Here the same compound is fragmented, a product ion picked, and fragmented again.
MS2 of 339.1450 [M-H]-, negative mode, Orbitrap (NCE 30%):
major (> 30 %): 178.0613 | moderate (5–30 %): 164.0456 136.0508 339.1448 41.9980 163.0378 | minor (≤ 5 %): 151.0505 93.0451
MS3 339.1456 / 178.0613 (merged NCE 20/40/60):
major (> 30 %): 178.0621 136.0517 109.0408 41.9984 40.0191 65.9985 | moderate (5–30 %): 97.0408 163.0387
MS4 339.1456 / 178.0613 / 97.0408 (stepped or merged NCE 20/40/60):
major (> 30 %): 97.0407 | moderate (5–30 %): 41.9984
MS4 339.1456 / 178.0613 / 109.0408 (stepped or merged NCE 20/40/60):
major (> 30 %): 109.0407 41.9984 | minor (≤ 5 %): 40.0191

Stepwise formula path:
C18H19N4O3-, minus C10H11NO gives C8H8N3O2-
Suggest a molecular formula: C18H20N4O3
What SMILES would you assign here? c1(CCNC(=O)Cn2c(C)nc3onc(C)c3c2=O)ccc(C)cc1
Chemical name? 2-{3,6-DIMETHYL-4-OXO-4H,5H-[1,2]OXAZOLO[5,4-D]PYRIMIDIN-5-YL}-N-[2-(4-METHYLPHENYL)ETHYL]ACETAMIDE
